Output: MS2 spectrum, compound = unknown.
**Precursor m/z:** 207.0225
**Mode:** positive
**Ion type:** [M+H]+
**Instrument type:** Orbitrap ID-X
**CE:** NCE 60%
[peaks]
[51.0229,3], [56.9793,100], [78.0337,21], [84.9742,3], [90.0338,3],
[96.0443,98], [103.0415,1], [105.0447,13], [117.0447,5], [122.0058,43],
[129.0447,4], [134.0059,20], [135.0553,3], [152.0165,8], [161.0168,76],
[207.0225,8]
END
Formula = C9H6N2O2S
Smiles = c1(C(=O)O)csc(-c2ccccn2)n1
